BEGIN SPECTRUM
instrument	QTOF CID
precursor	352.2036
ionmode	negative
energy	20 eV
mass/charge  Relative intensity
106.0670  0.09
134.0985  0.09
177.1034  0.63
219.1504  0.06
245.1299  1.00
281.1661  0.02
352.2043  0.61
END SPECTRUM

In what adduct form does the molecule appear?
[M-H]-
Chemical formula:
C21H27N3O2
Inferred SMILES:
Cc1ccc(NC(=O)CN(C)C(=O)CNc2ccccc2C(C)C)cc1
Give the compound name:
N-methyl-N-{[(4-methylphenyl)carbamoyl]methyl}-2-{[2-(propan-2-yl)phenyl]amino}acetamide
